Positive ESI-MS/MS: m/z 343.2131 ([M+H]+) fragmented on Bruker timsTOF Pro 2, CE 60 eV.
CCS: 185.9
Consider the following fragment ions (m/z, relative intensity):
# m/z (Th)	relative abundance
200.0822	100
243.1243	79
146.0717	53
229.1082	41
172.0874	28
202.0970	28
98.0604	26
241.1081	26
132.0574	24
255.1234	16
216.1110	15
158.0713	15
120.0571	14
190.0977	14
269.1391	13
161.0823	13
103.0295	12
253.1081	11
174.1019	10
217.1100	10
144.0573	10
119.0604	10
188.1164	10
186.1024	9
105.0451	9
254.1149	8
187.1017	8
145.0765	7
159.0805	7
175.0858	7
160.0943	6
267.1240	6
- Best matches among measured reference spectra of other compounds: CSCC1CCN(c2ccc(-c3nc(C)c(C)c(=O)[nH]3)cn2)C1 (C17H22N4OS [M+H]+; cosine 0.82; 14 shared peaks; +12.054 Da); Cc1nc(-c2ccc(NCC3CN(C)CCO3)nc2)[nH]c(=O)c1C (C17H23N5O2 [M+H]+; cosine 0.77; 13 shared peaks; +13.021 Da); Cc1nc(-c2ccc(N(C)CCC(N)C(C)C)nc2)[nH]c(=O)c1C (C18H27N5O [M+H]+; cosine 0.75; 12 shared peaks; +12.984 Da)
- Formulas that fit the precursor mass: C19H26N4O2 (+0.7 ppm), C18H30O6 (+4.6 ppm), C14H32FN2O4P (-7.4 ppm), C15H22N10 (+8.6 ppm); 33 CHNOPSFCl formulas within 10 ppm
- Write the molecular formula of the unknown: C19H26N4O2
- Which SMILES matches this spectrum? CCOCC1CCCN(c2ccc(-c3nc(C)c(C)c(=O)[nH]3)cn2)C1
